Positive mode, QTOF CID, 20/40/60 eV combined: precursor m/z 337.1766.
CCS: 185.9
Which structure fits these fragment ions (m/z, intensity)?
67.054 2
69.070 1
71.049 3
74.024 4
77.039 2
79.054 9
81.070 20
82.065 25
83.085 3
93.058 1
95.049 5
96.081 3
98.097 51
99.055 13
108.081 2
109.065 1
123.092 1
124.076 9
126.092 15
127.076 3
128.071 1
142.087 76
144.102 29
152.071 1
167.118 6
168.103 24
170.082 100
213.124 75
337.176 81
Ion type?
[M+H]+
What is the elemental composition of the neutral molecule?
C17H24N2O5
DBE:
7
Does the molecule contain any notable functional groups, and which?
carboxylic acid; methoxy; urea; benzene ring; piperidine
Proposed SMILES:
COc1ccc(OCCNC(=O)N2CCC(C)(C(=O)O)CC2)cc1
Name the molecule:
1-{[2-(4-methoxyphenoxy)ethyl]carbamoyl}-4-methylpiperidine-4-carboxylic acid
